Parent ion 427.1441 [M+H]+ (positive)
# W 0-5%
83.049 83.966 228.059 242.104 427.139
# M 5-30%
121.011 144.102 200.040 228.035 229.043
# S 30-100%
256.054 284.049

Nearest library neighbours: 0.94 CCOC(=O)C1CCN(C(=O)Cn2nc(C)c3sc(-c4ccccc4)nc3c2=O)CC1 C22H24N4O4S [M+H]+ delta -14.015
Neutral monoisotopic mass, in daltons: 426.1362
Based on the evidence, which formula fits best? C21H22N4O4S
What's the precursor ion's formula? C21H23N4O4S+
What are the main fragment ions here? 284.049 C14H10N3O2S+; 256.054 C13H10N3OS+; 144.102 C7H14NO2+
Q: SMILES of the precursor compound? Cc1nn(CC(=O)N2CCC3(CC2)OCCO3)c(=O)c2nc(-c3ccccc3)sc12
MS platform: Orbitrap ID-X, MSn scans merged into one pseudo-MS2
Energy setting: stepped or merged NCE 15/20/40/60
